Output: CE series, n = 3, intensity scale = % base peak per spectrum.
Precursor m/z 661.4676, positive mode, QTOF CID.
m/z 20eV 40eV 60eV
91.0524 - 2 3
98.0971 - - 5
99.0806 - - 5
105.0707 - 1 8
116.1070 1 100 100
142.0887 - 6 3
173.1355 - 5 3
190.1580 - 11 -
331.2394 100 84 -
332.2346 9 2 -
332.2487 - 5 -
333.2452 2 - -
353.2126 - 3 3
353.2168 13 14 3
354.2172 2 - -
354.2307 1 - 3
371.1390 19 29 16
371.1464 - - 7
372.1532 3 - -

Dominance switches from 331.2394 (C20H31N2O2+) to 116.1070 (C6H14NO+) across the collision energy range.
1. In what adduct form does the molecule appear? [2M+H]+
2. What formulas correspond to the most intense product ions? 331.2394 C20H31N2O2+, 116.1070 C6H14NO+
3. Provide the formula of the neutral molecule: C20H30N2O2
4. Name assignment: 3-[2-(oxolan-3-yl)ethyl]-1-[1-(1-phenylcyclopentyl)ethyl]urea
5. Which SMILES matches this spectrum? CC(NC(=O)NCCC1CCOC1)C1(c2ccccc2)CCCC1
